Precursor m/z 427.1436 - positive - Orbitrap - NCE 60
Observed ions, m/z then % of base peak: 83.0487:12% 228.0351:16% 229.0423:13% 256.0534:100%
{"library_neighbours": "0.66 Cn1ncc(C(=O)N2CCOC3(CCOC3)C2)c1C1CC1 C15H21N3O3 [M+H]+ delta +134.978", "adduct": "[M+H]+", "formula": "C21H22N4O4S", "smiles": "Cc1nn(CC(=O)N2CCC3(CC2)OCCO3)c(=O)c2nc(-c3ccccc3)sc12"}
